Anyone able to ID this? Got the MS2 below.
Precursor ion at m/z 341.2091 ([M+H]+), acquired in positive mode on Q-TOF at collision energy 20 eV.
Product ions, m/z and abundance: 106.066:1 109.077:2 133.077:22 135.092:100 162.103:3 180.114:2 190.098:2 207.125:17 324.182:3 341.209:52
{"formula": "C18H24N6O", "smiles": "Cc1c(C2CN(Cc3cnc(C4CC4)nc3)CC2C(N)=O)cnn1C"}
